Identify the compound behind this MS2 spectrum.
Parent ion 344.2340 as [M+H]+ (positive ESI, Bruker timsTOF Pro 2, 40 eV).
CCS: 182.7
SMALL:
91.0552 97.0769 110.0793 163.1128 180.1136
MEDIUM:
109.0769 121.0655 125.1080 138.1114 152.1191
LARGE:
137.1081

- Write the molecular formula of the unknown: C20H29N3O2
- Best-matching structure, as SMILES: CCn1nc(C)c(CNC(=O)C(C)(C)Cc2ccccc2OC)c1C
